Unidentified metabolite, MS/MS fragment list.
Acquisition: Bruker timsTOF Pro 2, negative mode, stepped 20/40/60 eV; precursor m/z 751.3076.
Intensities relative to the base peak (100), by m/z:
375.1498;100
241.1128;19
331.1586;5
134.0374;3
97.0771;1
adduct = [2M-H]-
formula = C18H24N4O3S
smiles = CC(C)Cn1c(SCc2ccc(C(=O)O)cc2)nnc1N1CCOCC1
